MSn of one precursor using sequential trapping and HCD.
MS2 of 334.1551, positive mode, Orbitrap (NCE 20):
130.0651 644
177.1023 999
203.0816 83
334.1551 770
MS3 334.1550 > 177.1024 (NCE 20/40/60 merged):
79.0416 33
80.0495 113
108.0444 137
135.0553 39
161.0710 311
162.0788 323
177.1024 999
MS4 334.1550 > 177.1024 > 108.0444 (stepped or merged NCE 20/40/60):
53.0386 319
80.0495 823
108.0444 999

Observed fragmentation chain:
C20H20N3O2+ -(C10H7NO)-> C10H13N2O+
Q: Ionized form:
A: [M+H]+
Q: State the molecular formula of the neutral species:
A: C20H19N3O2
Q: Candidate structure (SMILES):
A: CC(C)c1nc2cc(NC(=O)Cc3c[nH]c4ccccc34)ccc2o1
